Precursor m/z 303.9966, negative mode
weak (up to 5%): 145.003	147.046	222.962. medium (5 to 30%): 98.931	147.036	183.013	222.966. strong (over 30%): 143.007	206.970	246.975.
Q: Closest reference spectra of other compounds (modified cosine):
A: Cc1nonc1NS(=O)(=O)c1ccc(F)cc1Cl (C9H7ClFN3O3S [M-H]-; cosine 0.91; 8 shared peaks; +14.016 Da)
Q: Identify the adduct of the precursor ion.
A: [M-H]-
Q: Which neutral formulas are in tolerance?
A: C10H9ClFN3O3S (+0.5 ppm), C18H5ClFNO (-1.6 ppm), C7H7ClF3N3O5 (+4.1 ppm), C10H4ClN7O3 (-8.3 ppm), C7H13ClNO8P (-9.4 ppm); 67 CHNOPSFCl formulas within 10 ppm
Q: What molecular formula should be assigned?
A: C10H9ClFN3O3S
Q: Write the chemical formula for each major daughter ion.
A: 206.970 C7H5ClFO2S-, 143.007 C7H5ClF-
Q: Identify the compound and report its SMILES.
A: Cc1cc(S(=O)(=O)Nc2nonc2C)c(Cl)cc1F
Q: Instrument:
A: Bruker timsTOF Pro 2
Q: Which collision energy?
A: 40 eV
Q: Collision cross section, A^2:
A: 159.3
